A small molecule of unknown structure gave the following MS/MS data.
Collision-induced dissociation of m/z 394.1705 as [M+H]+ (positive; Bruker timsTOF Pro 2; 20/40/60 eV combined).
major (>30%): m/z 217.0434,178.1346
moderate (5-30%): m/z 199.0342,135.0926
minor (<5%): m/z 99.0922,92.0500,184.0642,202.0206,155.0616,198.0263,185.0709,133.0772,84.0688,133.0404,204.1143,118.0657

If [M+H]+ is correct, the neutral compound is 394.1705 - 1.0073 = 393.1632 Da.
formula_candidates=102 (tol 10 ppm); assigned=C21H23N5OS; error=+2.3 ppm; rdbe=13
Product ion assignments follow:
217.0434 C11H9N2OS+, loss of C10H15N3
199.0342 C11H7N2S+, loss of C10H17N3O
178.1346 C10H16N3+, loss of C11H8N2OS
135.0926 C8H11N2+, loss of C13H13N3OS
99.0922 C5H11N2+, loss of C16H13N3OS
92.0500 C6H6N+, loss of C15H18N4OS
Cleaved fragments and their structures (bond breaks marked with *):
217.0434 *C(=O)Nc1cccnc1-c1ccc(C)s1
178.1346 *N1CCN(Cc2ccccn2)CC1
99.0922 *CN1CCN(*)CC1
92.0500 *Cc1ccccn1
Result: N-[2-(5-methylthiophen-2-yl)pyridin-3-yl]-4-[(pyridin-2-yl)methyl]piperazine-1-carboxamide | C21H23N5OS | Cc1ccc(-c2ncccc2NC(=O)N2CCN(Cc3ccccn3)CC2)s1
